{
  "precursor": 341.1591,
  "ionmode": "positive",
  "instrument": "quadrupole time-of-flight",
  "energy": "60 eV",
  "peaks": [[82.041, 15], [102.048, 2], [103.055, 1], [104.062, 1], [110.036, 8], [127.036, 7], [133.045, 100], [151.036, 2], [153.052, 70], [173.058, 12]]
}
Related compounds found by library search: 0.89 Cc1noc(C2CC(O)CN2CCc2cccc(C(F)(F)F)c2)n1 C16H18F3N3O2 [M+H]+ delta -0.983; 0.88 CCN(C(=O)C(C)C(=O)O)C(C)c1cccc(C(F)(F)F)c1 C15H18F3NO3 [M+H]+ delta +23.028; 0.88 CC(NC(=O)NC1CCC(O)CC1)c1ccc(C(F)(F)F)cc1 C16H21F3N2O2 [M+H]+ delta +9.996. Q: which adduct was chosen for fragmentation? [M+H]+. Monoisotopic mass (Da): 340.1511. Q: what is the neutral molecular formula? C16H19F3N4O. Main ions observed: 173.058 C9H8F3+; 110.036 C4H4N3O+. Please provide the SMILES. CC(C)n1cnnc1CC(=O)NCCc1ccc(C(F)(F)F)cc1.
